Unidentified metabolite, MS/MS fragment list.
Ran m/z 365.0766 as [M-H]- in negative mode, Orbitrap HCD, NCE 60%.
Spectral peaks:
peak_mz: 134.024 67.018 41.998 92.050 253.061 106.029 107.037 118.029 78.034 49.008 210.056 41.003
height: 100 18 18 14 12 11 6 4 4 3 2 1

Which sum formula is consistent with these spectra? C19H14N2O6. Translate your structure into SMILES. O=C(Nc1ccc(O)c(C(=O)O)c1)c1cccc(NC(=O)c2ccco2)c1.
